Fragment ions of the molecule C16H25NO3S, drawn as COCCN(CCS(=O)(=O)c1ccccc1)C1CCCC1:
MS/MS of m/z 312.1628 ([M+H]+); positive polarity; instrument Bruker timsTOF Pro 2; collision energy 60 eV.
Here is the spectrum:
(70.0659 6.7) (C4H8N+); (77.0394 100.0) (C6H5+); (78.9852 9.4) (CH3O2S+); (88.0764 10.9) (C4H10NO+); (91.0548 4.1) (C7H7+); (97.0115 18.4) (C5H5S+); (98.0975 4.4) (C6H12N+); (102.0921 4.5) (C5H12NO+); (125.0068 18.4) (C6H5OS+); (141.0002 7.8) (C6H5O2S+); (157.0322 3.2) (C7H9O2S+); (169.0321 2.2) (C8H9O2S+); (212.0736 2.0) (C10H14NO2S+)
